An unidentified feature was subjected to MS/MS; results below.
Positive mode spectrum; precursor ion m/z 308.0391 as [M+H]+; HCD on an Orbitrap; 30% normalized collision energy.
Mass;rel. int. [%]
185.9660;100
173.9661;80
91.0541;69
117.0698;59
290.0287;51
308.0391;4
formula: C13H14BrN3O
smiles: OC(CNc1ncc(Br)cn1)Cc1ccccc1
